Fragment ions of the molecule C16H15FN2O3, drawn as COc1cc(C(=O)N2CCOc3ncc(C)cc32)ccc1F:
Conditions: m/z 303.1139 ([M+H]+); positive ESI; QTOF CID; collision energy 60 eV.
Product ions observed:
[95.029, 100.0], [77.039, 52.6], [110.017, 51.4], [125.040, 48.3], [75.023, 22.3], [153.037, 21.8], [97.045, 15.9], [74.015, 7.7], [94.065, 7.7], [80.050, 6.9], [109.052, 5.9], [82.021, 5.7], [149.071, 5.5], [123.068, 4.0], [108.045, 4.0], [81.014, 3.5], [123.035, 2.7], [122.060, 2.6], [92.025, 2.4]
Ion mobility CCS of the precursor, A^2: 171.1
